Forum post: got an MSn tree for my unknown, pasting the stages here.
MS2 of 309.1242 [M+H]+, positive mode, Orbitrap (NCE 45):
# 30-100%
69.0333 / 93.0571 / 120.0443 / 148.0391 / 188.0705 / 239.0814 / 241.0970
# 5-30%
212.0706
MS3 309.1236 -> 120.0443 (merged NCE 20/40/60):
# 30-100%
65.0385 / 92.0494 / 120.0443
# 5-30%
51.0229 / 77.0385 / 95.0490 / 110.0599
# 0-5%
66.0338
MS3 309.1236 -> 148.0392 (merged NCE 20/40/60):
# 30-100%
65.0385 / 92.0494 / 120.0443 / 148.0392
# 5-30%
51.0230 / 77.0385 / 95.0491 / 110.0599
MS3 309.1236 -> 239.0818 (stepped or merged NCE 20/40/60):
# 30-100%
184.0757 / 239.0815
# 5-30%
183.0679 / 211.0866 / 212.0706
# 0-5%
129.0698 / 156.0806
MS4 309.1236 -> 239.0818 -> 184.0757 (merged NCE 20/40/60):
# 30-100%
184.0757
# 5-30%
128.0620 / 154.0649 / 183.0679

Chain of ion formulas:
C18H17N2O3+ -(C11H11NO2)-> C7H6NO+
C18H17N2O3+ -(C10H11NO)-> C8H6NO2+
C18H17N2O3+ -(C4H6O)-> C14H11N2O2+ -(C2HNO)-> C12H10NO+
formula: C18H16N2O3
smiles: Cc1ccc2c(c1)NC(=O)c1cc(NC(=O)C3CC3)ccc1O2
